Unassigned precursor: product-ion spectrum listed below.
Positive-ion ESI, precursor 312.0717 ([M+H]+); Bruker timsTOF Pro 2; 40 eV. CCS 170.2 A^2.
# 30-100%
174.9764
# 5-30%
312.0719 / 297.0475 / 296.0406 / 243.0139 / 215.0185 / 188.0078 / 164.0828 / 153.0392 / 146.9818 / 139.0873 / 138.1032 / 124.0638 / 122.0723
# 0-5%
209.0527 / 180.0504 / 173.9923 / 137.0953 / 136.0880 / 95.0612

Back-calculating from [M+H]+, 312.0717 - 1.0073 yields a neutral mass of 311.0644 Da.
formula_candidates=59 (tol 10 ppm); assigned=C14H12ClF2N3O; error=+2.3 ppm; rdbe=9
Main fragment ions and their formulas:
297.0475 C13H10ClF2N3O+, loss of a methyl radical (CH3)
296.0406 C13H9ClF2N3O+, loss of CH4
174.9764 C7H2ClF2O+, loss of C7H11N3
164.0828 C8H10N3O+, loss of C6H3ClF2
146.9818 C6H2ClF2+, loss of C8H11N3O
Structure: CC(C)c1ncc(NC(=O)c2cc(F)c(F)cc2Cl)cn1 (C14H12ClF2N3O).
